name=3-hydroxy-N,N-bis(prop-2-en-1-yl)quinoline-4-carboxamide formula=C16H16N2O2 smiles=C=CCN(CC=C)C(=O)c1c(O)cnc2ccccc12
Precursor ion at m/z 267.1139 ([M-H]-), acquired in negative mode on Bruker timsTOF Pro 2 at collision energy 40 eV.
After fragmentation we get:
96.0813	3	C6H10N-
115.0434	29	C8H5N-
116.0504	23	C8H6N-
128.0501	7	C9H6N-
143.0385	10	C9H5NO-
144.0457	100	C9H6NO-
182.0605	9
184.0764	3
200.0706	3	C12H10NO2-
208.0633	3	C13H8N2O-
209.0723	5	C13H9N2O-
210.0559	3	C13H8NO2-
